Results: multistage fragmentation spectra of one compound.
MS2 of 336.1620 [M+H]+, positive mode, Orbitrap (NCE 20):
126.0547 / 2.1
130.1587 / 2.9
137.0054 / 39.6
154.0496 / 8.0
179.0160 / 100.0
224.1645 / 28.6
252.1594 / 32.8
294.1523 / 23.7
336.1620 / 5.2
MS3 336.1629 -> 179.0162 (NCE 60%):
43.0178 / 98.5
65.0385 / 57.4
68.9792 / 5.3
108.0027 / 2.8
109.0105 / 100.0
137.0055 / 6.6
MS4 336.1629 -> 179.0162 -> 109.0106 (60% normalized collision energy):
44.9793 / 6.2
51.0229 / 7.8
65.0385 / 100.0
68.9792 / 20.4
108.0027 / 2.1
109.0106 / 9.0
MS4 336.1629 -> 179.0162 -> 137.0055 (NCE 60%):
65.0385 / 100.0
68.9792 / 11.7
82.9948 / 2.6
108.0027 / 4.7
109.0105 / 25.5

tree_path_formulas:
C18H26NO3S+ -(C9H19NO)-> C9H7O2S+ -(C3H2O2)-> C6H5S+
C18H26NO3S+ -(C9H19NO)-> C9H7O2S+ -(C2H2O)-> C7H5OS+
1. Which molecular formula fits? C18H25NO3S
2. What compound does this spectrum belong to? 4-acetyl-1-(2-ethylhexyl)-3-hydroxy-5-(2-thienyl)-1,5-dihydro-2H-pyrrol-2-one
3. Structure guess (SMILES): CCCCC(CC)CN1C(=O)C(O)=C(C(C)=O)C1c1cccs1
